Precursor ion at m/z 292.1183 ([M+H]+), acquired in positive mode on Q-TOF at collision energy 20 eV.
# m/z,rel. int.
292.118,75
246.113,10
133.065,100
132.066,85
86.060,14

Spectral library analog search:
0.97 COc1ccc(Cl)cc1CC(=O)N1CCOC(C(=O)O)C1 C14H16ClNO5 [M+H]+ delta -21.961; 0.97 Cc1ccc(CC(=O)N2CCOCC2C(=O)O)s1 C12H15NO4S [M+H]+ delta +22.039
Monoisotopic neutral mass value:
291.1107
Which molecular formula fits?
C15H17NO5
Fragment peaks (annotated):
246.113 C14H16NO3+; 133.065 C9H9O+; 132.066 C5H10NO3+; 86.060 C4H8NO+
Which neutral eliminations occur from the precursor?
CH2O2 (formic acid (or H2O + CO)) to 246.113
Annotated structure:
O=C(O)C1CN(C(=O)Cc2ccc3c(c2)CCO3)CCO1
What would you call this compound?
4-[2-(2,3-dihydro-1-benzofuran-5-yl)acetyl]morpholine-2-carboxylic acid
